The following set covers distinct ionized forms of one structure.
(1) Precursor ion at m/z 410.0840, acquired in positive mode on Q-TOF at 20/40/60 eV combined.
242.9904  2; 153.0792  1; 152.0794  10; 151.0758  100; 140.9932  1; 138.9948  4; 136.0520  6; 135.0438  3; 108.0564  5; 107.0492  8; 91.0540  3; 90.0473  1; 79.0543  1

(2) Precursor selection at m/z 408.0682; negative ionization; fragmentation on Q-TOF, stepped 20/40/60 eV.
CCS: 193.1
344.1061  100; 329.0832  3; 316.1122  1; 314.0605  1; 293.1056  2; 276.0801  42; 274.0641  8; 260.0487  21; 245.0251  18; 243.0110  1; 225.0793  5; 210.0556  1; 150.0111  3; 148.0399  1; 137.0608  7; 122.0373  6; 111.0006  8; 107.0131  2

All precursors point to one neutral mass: 409.0767 from 410.0840 as [M+H]+; 409.0755 from 408.0682 as [M-H]-.
formula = C19H20ClNO5S
fragments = from the [M-H]- precursor, 329.0832 C18H17O4S-; 137.0608 C8H9O2-; 111.0006 C6H4Cl-
smiles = COc1ccc(CNC(=O)C2(S(=O)(=O)c3ccc(Cl)cc3)CC2)cc1OC
